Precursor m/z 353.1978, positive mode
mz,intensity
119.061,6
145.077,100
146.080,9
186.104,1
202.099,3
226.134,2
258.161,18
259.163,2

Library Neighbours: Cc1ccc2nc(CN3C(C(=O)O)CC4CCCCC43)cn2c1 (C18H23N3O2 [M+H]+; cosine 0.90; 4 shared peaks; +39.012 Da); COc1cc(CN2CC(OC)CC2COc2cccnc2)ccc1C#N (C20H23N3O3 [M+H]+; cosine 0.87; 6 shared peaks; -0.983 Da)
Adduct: [M+H]+
Neutral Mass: 352.1899
Formula: C20H24N4O2
Fragments: 258.161 C15H20N3O+; 145.077 C9H9N2+; 119.061 C7H7N2+
Smiles: COC1CC(COc2cccnc2)N(Cc2cn3cc(C)ccc3n2)C1
Instrument: Bruker timsTOF Pro 2
Collision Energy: 40 eV
Ccs: 183.2
